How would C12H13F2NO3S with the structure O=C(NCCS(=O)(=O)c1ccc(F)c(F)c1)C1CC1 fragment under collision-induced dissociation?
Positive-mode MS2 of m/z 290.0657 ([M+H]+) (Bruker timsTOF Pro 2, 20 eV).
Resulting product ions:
69.034/60 C4H5O+, 112.077/3 C6H10NO+, 222.040/100 C8H10F2NO2S+, 224.039/3 C10H10NO3S+, 290.066/27 C12H14F2NO3S+
Ion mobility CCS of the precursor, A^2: 158.1
